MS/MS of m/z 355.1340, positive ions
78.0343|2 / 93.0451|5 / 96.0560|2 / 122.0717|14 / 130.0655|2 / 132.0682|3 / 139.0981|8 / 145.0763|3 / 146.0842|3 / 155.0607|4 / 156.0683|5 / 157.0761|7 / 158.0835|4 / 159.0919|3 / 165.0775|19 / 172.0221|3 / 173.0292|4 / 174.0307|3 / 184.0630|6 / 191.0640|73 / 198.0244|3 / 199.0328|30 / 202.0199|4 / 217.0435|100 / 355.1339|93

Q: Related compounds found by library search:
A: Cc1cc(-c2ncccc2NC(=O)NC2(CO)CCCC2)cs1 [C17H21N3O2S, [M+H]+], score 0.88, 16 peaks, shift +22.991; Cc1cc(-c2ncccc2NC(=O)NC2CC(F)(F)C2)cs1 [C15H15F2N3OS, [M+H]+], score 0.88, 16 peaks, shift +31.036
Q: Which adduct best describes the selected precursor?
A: [M+H]+
Q: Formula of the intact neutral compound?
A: C17H18N6OS
Q: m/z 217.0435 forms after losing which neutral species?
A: C6H10N4
Q: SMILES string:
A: c1sc(C)cc1-c1ncccc1NC(=O)NC1CCc2ncnn2C1
Q: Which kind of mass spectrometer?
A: Bruker timsTOF Pro 2
Q: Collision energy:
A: 20/40/60 eV combined
Q: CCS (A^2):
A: 184.5
